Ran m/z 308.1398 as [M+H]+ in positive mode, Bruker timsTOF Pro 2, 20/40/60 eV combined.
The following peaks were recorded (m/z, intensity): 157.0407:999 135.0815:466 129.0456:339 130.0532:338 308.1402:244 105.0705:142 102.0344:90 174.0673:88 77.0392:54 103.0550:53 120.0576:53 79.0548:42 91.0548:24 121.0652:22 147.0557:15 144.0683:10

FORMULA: C18H17N3O2
SMILES: c1cnc2cc(C(=O)NCCc3ccc(OC)cc3)ccc2n1
